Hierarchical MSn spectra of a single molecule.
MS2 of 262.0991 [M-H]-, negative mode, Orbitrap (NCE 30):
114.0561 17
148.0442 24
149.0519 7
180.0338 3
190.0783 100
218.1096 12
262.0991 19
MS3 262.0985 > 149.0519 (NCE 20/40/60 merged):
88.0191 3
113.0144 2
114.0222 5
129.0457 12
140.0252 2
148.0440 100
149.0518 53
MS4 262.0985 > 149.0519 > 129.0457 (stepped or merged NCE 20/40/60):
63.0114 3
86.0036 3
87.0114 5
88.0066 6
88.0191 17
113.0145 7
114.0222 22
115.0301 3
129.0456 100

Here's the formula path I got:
C13H13FN3O2- -(C5H7NO2)-> C8H6FN2- -(FH)-> C8H5N2-
1. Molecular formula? C13H14FN3O2
2. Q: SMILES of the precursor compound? O=C(O)C1CCCN1Cc1nc2c(F)cccc2[nH]1
3. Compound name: (2R)-1-[(4-fluoro-1H-1,3-benzodiazol-2-yl)methyl]pyrrolidine-2-carboxylic acid
